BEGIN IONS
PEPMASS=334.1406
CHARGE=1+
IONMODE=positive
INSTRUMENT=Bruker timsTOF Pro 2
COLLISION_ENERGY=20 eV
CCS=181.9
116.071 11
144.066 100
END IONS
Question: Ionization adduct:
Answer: [M+H]+
Question: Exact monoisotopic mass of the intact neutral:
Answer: 333.1325
Question: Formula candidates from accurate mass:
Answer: C16H19N3O5 (+2.6 ppm), C16H19F4NO2 (-5.6 ppm), C12H25ClFNO6 (-6.4 ppm), C11H19F4N3O4 (+6.5 ppm); 53 CHNOPSFCl formulas within 10 ppm
Question: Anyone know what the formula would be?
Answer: C16H19N3O5
Question: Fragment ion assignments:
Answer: 144.066 C6H10NO3+, 116.071 C5H10NO2+
Question: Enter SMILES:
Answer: COc1cc(-c2noc(CN3CCOCC3C(=O)O)n2)ccc1C
